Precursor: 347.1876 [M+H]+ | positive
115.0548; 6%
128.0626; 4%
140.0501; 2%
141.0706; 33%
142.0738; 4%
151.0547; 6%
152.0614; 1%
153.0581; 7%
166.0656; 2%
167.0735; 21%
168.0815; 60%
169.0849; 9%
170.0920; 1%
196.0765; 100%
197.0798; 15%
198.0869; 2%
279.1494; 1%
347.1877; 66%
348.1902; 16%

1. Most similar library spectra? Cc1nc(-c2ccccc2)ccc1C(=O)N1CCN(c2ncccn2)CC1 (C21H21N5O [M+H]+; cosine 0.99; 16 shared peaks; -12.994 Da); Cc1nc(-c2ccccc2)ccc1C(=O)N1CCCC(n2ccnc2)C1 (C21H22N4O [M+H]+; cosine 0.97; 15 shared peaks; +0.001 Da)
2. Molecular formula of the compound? C21H22N4O
3. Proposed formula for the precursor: C21H23N4O+
4. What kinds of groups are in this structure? amide; benzene ring; pyridine; piperidine; pyrazole
5. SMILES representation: Cc1nc(-c2ccccc2)ccc1C(=O)N1CCCC(n2cccn2)C1
6. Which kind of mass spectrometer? Bruker timsTOF Pro 2
7. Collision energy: 20/40/60 eV combined
8. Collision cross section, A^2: 184.2
